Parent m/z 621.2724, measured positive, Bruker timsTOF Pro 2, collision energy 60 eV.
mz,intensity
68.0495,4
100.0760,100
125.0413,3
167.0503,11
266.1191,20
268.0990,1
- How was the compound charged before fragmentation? [2M+H]+
- Which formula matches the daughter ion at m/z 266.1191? C14H17FNO3+
- Deduce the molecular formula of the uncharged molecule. C15H19FN2O4
- rdbe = 7
- Please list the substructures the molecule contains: amide, methoxy, benzene ring, pyrrolidine, aryl fluoride
- 2D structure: COC1CC(C(N)=O)N(C(=O)CCOc2ccccc2F)C1
